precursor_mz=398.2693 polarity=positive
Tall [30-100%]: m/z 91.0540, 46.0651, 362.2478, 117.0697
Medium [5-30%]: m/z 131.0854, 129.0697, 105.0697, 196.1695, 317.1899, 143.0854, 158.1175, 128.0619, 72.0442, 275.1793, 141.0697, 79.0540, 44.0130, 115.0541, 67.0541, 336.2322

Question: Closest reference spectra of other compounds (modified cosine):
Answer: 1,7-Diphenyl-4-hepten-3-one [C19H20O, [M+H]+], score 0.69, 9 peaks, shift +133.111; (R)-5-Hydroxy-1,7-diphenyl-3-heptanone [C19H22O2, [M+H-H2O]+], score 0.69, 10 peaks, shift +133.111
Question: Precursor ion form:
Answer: [M+H-H2O]+
Question: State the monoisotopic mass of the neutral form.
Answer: 415.2723
Question: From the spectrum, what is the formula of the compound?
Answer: C25H37NO4
Question: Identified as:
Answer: Bimatoprost
Question: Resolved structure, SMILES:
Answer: C1(CC=CCCCC(=O)NCC)C(O)CC(O)C1C=CC(O)CCc1ccccc1
Question: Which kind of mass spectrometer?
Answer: Orbitrap ID-X, MSn scans merged into one pseudo-MS2
Question: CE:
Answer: merged NCE 15/20/40/60
